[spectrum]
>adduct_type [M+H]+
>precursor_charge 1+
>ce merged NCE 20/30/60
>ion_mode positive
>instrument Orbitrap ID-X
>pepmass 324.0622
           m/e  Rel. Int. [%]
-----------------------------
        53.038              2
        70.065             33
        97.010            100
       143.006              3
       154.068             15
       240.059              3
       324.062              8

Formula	C16H15ClFNOS
Smiles	O=C(Cc1c(F)cccc1Cl)N(Cc1ccsc1)C1CC1
